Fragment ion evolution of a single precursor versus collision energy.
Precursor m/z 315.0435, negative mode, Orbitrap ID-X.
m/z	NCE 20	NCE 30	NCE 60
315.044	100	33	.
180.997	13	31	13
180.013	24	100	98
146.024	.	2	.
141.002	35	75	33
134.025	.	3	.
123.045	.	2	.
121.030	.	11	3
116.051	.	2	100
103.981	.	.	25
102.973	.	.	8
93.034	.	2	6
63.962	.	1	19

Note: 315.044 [C15H11N2O4S-] is the top peak at low CE, replaced by 116.051 [C8H6N-] once the energy is high.
ADDUCT: [M-H]-
FRAGMENTS: 180.997 C8H5O3S-; 180.013 C8H6NO2S-; 141.002 C6H5O2S-; 121.030 C7H5O2-; 116.051 C8H6N-; 103.981 C2H2NO2S-; 63.962 O2S-
FORMULA: C15H12N2O4S
SMILES: C(C1=NNC(=O)c2ccccc2O1)S(=O)(=O)c1ccccc1
